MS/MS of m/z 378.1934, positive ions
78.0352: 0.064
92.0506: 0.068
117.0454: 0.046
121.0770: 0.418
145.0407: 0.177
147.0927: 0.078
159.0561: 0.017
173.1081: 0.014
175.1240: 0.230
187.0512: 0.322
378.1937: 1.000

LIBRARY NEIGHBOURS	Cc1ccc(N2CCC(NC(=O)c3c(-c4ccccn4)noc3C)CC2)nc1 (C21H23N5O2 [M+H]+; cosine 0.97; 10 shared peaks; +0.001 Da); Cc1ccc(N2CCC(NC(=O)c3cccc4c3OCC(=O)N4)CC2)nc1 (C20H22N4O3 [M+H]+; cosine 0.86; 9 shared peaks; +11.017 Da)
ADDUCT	[M+H]+
NEUTRAL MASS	377.1852
FORMULA	C21H23N5O2
FRAGMENTS	187.0512 C10H7N2O2+, 175.1240 C11H15N2+, 121.0770 C7H9N2+
SMILES	Cc1cccc(N2CCC(NC(=O)c3c(-c4ccccn4)noc3C)CC2)n1
INSTRUMENT	Bruker timsTOF Pro 2
COLLISION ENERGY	20/40/60 eV combined
CCS	191.9
